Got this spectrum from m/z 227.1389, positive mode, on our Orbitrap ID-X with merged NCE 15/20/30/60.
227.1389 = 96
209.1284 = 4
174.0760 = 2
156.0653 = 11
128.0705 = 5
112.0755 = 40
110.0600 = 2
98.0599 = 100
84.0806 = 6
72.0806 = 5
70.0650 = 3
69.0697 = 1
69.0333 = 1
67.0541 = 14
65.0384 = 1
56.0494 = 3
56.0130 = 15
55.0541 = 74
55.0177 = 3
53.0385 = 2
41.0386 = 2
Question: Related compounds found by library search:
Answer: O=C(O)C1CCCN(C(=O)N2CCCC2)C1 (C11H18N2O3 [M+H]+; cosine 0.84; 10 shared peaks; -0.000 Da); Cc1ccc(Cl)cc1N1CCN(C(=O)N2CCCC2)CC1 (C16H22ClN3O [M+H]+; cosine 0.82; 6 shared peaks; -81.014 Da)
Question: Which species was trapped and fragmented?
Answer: [M+H]+
Question: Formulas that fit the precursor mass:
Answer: C9H20F2N2S (+0.4 ppm), C11H18N2O3 (-0.5 ppm), C6H19ClN6O (+3.3 ppm)
Question: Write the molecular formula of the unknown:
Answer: C11H18N2O3
Question: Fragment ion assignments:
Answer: 112.0755 C6H10NO+, 98.0599 C5H8NO+, 67.0541 C5H7+, 56.0130 C2H2NO+, 55.0541 C4H7+
Question: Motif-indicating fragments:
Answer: 84.0806 = tetrahydropyridinium (piperidine type)
Question: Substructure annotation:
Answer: carboxylic acid, urea, piperidine, pyrrolidine
Question: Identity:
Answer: 1-(pyrrolidine-1-carbonyl)piperidine-4-carboxylic acid
Question: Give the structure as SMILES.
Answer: O=C(O)C1CCN(C(=O)N2CCCC2)CC1
